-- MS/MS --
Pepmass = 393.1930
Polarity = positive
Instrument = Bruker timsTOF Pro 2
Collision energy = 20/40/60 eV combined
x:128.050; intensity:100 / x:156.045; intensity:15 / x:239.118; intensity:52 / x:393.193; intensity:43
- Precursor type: [M+H]+
- Composition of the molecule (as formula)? C22H24N4O3
- Assigned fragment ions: 239.118 C15H15N2O+, 156.045 C10H6NO+, 128.050 C9H6N+
- Annotated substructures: amide; benzene ring; pyridine; piperidine
- Compound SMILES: O=C(c1ccc2ccccc2n1)N1CCCCC1c1nnc(C2CCOCC2)o1
